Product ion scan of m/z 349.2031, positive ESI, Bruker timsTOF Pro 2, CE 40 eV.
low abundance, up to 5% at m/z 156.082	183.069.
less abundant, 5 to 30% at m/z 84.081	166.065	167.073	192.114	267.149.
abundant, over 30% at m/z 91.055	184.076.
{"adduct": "[M+H]+", "formula": "C21H24N4O", "smiles": "Cc1cnn(CC2CCCN2C(=O)c2cccn2Cc2ccccc2)c1", "name": "1-{[1-(1-benzyl-1H-pyrrole-2-carbonyl)pyrrolidin-2-yl]methyl}-4-methyl-1H-pyrazole"}
